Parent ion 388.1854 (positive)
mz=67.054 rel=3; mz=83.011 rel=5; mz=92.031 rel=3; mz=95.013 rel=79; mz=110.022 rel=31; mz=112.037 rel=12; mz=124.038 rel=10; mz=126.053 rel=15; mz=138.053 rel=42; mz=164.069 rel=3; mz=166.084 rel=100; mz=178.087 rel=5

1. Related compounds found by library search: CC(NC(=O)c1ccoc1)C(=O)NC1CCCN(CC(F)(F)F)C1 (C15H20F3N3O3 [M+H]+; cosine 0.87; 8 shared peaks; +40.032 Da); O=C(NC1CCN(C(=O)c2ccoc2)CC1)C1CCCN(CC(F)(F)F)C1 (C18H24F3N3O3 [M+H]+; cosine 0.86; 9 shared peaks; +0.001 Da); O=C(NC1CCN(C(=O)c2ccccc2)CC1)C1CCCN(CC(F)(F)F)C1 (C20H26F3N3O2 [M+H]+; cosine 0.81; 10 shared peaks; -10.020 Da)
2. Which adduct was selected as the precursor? [M+H]+
3. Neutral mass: 387.1770
4. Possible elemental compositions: C13H30N3O8P (+2.8 ppm), C18H24F3N3O3 (+3.0 ppm), C16H21F4N7 (-3.4 ppm), C18H30NO6P (-7.6 ppm); 81 CHNOPSFCl formulas within 10 ppm
5. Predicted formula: C18H24F3N3O3
6. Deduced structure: O=C(NC1CCN(C(=O)c2ccco2)CC1)C1CCCN(CC(F)(F)F)C1
7. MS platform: Bruker timsTOF Pro 2
8. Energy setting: 60 eV
9. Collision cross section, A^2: 185.1
